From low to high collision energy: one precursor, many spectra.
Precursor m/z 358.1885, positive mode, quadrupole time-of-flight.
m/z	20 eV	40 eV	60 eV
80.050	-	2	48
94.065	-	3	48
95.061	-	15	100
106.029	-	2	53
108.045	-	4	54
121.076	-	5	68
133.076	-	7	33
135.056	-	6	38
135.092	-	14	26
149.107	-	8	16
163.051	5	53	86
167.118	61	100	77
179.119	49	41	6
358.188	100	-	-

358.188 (C18H24N5O3+) dominates at low energy and 95.061 (C5H7N2+) at high energy.
1. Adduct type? [M+H]+
2. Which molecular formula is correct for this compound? C18H23N5O3
3. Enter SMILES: CNC(=O)c1ccc(C(=O)NCC2CCCOC2c2ccnn2C)cn1
4. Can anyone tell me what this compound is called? N2-methyl-N5-{[(2R,3S)-2-(1-methyl-1H-pyrazol-5-yl)oxan-3-yl]methyl}pyridine-2,5-dicarboxamide
